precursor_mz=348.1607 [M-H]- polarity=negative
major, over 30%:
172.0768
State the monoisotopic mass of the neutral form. 349.1678
What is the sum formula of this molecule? C22H23NO3
What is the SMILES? CCC(CNC(=O)C1C2Cc3ccccc3C21)(C(=O)O)c1ccccc1
MS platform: Bruker timsTOF Pro 2
Which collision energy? 20/40/60 eV combined
CCS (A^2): 200.7
